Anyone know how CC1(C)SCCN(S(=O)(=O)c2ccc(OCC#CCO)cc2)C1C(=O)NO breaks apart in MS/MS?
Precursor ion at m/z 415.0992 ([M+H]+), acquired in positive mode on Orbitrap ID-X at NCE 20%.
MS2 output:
119.0850 53 C9H11+
128.0524 2 C6H10NS+
129.0602 100 C6H11NS+
130.0680 3 C6H12NS+
135.0800 4 C9H11O+
225.0215 3 C10H9O4S+
354.0826 29 C16H20NO4S2+
